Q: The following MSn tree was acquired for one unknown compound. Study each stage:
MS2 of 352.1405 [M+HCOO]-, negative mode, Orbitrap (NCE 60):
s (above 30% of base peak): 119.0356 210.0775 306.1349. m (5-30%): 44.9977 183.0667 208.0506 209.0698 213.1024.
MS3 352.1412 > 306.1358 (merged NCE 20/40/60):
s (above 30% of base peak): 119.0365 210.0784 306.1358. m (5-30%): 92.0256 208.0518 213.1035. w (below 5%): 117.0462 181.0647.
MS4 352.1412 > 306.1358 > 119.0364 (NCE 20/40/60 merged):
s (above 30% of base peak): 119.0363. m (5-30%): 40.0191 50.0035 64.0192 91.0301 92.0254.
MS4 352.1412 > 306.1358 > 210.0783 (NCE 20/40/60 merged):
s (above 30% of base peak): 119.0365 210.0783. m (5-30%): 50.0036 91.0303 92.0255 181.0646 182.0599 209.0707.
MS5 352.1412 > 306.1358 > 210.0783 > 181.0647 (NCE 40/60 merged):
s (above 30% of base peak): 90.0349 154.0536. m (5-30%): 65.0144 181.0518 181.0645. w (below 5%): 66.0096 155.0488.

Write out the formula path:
C18H18N5O3- -(CH2O2)-> C17H16N5O- -(C12H13NO)-> C5H3N4-
C18H18N5O3- -(CH2O2)-> C17H16N5O- -(C6H8O)-> C11H8N5- -(HN2)-> C11H7N3-
formula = C17H17N5O
smiles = O=C(Nc1cccc(-c2ccc3nncn3n2)c1)C1CCCC1
